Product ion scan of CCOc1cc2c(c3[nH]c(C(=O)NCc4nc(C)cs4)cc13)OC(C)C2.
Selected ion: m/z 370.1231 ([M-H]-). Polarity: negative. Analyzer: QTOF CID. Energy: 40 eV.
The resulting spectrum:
strong (>30%): 186.055 [C11H8NO2-] 229.060 [C12H9N2O3-] 326.061 [C16H12N3O3S-] 341.082 [C17H15N3O3S-]
medium (5-30%): 168.046 [C11H6NO-] 172.039 [C10H6NO2-] 243.048 299.038 340.073 [C17H14N3O3S-]
weak (<5%): 172.031 215.060 313.056
CCS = 211.1
